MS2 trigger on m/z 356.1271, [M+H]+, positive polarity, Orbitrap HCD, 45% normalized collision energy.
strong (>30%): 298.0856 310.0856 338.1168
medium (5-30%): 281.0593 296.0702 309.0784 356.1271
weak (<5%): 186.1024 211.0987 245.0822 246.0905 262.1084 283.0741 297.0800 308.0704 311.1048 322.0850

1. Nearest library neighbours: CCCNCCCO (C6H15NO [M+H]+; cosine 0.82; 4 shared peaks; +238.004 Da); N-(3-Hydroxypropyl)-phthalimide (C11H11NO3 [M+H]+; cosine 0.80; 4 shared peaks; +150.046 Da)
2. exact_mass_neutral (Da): 355.1200
3. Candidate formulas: C18H18ClN5O (-0.5 ppm), C18H17F4NO2 (+0.8 ppm), C15H19ClFN5O2 (-3.7 ppm); 39 CHNOPSFCl formulas within 5 ppm
4. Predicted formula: C18H18ClN5O
5. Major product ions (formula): 338.1168 C18H17ClN5+, 310.0856 C16H13ClN5+, 298.0856 C15H13ClN5+
6. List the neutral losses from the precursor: H2O (water) to 338.1168
7. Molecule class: Benzene and substituted derivatives / Aniline and substituted anilines
8. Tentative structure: OCCCNc1cc(-c2ccnc(Nc3cccc(Cl)c3)n2)ccn1
